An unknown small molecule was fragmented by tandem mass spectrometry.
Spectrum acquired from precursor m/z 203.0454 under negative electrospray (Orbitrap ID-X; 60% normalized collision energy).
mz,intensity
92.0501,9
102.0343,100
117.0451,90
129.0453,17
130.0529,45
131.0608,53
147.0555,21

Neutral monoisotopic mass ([M-H]-): 203.0454 + 1.0073 = 204.0527 Da
Against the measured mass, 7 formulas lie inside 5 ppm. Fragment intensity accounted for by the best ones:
C6H12F3O2P -0.1 ppm, 0%
C5H9ClN6O +0.2 ppm, 0%
C8H10F2N2S -2.9 ppm, 89%
C10H8N2O3 -4.0 ppm, 100%
C10H11ClF2 +4.6 ppm, 0%
C8H10F2N2S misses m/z 147.0555; C10H8N2O3 gets it as C8H7N2O-.
Final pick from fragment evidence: C10H8N2O3, at -4.0 ppm, RDBE 8.
Formulas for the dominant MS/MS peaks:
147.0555 C8H7N2O-, loss of C2O2
131.0608 C8H7N2-, loss of C2O3
130.0529 C8H6N2-, loss of C2HO3
129.0453 C8H5N2-, loss of C2H2O3
117.0451 C7H5N2-, loss of C3H2O3
Explained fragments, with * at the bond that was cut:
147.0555 *n1c(=O)cnc2ccccc21
Verdict: c1nc2ccccc2n(CC(=O)O)c1=O (formula C10H8N2O3).
